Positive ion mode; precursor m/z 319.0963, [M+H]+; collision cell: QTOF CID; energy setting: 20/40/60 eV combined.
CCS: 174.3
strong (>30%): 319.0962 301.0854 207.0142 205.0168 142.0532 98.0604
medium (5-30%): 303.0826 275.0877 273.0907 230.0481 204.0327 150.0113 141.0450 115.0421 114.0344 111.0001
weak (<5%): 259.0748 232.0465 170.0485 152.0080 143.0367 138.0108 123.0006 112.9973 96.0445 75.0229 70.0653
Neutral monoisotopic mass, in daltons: 318.0884. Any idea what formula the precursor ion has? C15H16ClN4O2+. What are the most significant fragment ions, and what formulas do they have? 205.0168 C10H6ClN2O+; 142.0532 C9H6N2+; 98.0604 C5H8NO+. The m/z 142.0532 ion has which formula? C9H6N2+. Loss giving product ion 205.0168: C5H10N2O. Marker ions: 70.0653 = pyrrolinium (proline/pyrrolidine immonium). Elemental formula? C15H15ClN4O2. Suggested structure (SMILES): CN1CCC(NC(=O)c2ccn(-c3ccccc3Cl)n2)C1=O.
